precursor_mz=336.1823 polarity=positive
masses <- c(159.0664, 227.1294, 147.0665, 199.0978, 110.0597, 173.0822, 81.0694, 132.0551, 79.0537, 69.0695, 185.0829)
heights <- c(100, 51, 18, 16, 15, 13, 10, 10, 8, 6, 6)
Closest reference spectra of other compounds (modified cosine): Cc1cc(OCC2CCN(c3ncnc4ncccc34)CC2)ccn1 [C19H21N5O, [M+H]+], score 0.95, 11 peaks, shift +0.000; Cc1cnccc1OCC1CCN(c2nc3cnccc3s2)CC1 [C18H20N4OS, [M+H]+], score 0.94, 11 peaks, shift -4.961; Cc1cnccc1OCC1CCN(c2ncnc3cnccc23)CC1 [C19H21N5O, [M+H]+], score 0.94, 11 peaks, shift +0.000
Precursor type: [M+H]+
Exact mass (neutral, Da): 335.1746
Which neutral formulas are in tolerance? C19H21N5O (+1.2 ppm), C19H29NS2 (+2.6 ppm), C8H24ClF2N9O (-3.0 ppm), C11H25N7O3S (+3.2 ppm), C15H29NO5S (-4.8 ppm); 14 CHNOPSFCl formulas within 5 ppm
Molecular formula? C19H21N5O
Precursor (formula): C19H22N5O+
Annotated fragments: 173.0822 C9H9N4+, 159.0664 C8H7N4+, 132.0551 C7H6N3+
Give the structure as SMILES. c1(N2CCN(c3nc4ccccc4o3)CC2)ncnc2c1CCCC2
MS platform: Orbitrap ID-X
Which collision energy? 60% (normalized)
